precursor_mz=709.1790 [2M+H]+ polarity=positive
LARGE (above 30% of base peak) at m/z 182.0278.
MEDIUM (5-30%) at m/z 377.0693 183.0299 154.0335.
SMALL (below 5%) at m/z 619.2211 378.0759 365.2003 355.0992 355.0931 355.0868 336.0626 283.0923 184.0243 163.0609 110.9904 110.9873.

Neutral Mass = 354.0850
Formula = C16H16F2N2O3S
Precursor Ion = C32H33F4N4O6S2+
Fragments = 110.9904 C5H3OS+
Smiles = CN(CC(=O)NCc1cccc(OC(F)F)c1)C(=O)c1cccs1
Instrument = Bruker timsTOF Pro 2
Collision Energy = 40 eV
Ccs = 245.5
